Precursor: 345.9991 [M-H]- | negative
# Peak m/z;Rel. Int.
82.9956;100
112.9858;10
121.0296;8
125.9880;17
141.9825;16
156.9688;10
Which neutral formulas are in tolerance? C8H11F2N3O6S2 (+1.9 ppm), C13H14ClNO4S2 (+3.2 ppm), C12H3F2N7O2S (+7.7 ppm); 109 CHNOPSFCl formulas within 10 ppm
Based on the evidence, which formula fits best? C13H14ClNO4S2
What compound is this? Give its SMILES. COc1cc(S(=O)(=O)NCc2cccs2)c(OC)cc1Cl
Instrument: Bruker timsTOF Pro 2
Which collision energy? 60 eV
CCS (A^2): 174.3
